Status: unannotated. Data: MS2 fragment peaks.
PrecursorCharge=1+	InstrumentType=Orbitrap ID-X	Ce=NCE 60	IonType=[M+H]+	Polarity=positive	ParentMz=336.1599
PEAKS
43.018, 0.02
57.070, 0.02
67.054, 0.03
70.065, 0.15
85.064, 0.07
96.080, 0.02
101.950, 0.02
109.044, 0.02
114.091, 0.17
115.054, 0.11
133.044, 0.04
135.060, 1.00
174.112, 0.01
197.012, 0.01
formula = C18H22FNO4
name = 3-[1-(5-fluoro-2,3-dihydro-1H-inden-1-yl)-N-[(oxolan-2-yl)methyl]formamido]propanoic acid
smiles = O=C(O)CCN(CC1CCCO1)C(=O)C1CCc2cc(F)ccc21
